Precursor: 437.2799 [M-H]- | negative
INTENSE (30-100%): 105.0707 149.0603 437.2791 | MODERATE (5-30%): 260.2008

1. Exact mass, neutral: 438.2882
2. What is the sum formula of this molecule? C27H38N2O3
3. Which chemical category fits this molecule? Benzoic acids and derivatives
4. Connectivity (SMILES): CCCC(N(NC(=O)c1cccc(OC)c1CC)C(=O)c1cc(C)cc(C)c1)C(C)(C)C
5. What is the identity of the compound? Veledimex
6. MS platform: Orbitrap ID-X, MSn scans merged into one pseudo-MS2
7. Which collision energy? merged NCE 20/30/40/60
